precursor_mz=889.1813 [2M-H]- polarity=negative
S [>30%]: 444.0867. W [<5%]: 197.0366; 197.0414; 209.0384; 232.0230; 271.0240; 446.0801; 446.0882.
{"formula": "C21H20FN3O3S2", "groups": "amide; aniline nitrogen; sulfonamide; benzene ring; thiophene; aryl fluoride", "smiles": "NS(=O)(=O)c1ccc2c(c1)CCN2CC(=O)NC(c1ccc(F)cc1)c1cccs1", "instrument": "Bruker timsTOF Pro 2", "collision_energy": "20/40/60 eV combined", "ccs": "279.3"}
